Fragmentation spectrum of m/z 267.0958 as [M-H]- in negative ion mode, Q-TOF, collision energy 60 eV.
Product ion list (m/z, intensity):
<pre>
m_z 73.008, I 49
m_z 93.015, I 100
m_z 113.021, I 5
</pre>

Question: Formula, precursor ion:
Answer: C13H13F2N2O2-
Question: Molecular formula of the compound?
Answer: C13H14F2N2O2
Question: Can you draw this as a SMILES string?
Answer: O=C(CNC(=O)c1ccc(F)cc1F)NCC1CC1
